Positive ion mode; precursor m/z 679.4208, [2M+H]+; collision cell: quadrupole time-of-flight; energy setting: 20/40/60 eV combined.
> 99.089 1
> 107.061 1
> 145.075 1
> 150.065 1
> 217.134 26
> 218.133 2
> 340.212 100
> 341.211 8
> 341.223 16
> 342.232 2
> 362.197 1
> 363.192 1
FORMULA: C19H25N5O
FRAGMENTS: 340.212 C19H26N5O+; 217.134 C13H17N2O+
SMILES: CCN1CCN(c2ccc(C(=O)N3CCc4[nH]ncc4C3)cc2)CC1
